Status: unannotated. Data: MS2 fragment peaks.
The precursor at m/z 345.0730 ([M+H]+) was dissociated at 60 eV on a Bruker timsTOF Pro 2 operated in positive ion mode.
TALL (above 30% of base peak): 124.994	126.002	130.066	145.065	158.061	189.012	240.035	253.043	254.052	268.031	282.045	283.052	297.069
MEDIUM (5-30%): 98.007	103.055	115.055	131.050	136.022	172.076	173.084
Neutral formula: C17H16N2O2S2. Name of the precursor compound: 2-{1-[4-methoxy-3-(methylsulfanyl)phenyl]prop-1-en-2-yl}-3H,4H-thieno[2,3-d]pyrimidin-4-one. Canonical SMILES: COc1ccc(C=C(C)c2nc3sccc3c(=O)[nH]2)cc1SC.
